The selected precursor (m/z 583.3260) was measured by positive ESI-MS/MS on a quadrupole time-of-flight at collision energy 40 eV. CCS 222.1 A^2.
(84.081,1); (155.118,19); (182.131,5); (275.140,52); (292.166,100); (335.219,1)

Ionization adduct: [2M+H]+. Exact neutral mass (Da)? 291.1583. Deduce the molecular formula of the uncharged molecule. C15H21N3O3. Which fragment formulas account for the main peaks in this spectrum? 292.166 C15H22N3O3+, 275.140 C15H19N2O3+, 155.118 C8H15N2O+. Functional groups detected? amide, primary amine, benzene ring, piperidine. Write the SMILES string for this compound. NC(=O)c1ccc(OCCC(=O)N2CCCC(N)C2)cc1.
